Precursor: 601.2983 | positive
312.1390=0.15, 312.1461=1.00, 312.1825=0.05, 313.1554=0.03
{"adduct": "[2M+Na]+", "neutral_mass": "289.1539", "formula": "C14H19N5O2", "instrument": "Bruker timsTOF Pro 2", "collision_energy": "20/40/60 eV combined", "ccs": "253.2"}
